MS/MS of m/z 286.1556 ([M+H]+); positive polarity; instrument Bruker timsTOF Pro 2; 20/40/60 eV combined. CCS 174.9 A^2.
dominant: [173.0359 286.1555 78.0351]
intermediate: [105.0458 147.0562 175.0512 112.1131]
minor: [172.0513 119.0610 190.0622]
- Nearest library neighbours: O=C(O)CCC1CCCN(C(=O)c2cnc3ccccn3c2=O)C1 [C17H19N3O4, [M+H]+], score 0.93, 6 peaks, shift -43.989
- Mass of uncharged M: 285.1477
- Predicted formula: C16H19N3O2
- Name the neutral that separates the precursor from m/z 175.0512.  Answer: C7H13N
- Proposed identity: N-(4-methylcyclohexyl)-4-oxo-4H-pyrido[1,2-a]pyrimidine-3-carboxamide
- Can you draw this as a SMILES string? CC1CCC(NC(=O)c2cnc3ccccn3c2=O)CC1
